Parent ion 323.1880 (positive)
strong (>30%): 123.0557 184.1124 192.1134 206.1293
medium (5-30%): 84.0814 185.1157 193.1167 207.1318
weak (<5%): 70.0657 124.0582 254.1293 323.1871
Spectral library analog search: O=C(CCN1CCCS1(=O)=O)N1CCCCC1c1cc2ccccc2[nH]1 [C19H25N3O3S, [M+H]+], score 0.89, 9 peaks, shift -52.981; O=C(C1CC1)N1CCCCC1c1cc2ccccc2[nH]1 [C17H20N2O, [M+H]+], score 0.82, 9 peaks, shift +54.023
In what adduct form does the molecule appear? [M+H]+
Candidate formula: C19H22N4O
What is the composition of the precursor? C19H23N4O+
Please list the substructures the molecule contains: amide, benzene ring, indole, piperidine, pyrazole
2D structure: CCc1cc(C(=O)N2CCCCC2c2cc3ccccc3[nH]2)[nH]n1
MS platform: Bruker timsTOF Pro 2
Collision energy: 20 eV
Collision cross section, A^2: 181.2
